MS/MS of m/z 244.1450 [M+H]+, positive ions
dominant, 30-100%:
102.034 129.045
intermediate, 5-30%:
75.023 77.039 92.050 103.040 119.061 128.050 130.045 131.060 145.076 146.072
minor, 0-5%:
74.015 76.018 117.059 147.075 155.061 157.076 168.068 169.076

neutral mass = 243.1372
candidate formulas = C14H17N3O (+2.3 ppm), C11H18FN3O2 (-2.4 ppm), C7H14FN9 (+8.7 ppm); 8 CHNOPSFCl formulas within 10 ppm
formula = C14H17N3O
fragments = 169.076 C11H9N2+, 168.068 C11H8N2+, 157.076 C10H9N2+, 146.072 C8H8N3+, 131.060 C8H7N2+, 129.045 C8H5N2+, 77.039 C6H5+
diagnostic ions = 77.039 = phenyl
name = N-[1-(oxolan-2-yl)ethyl]quinazolin-4-amine
smiles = C1COC(C(C)Nc2ncnc3ccccc23)C1
instrument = Bruker timsTOF Pro 2
collision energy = 60 eV
ccs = 156.3
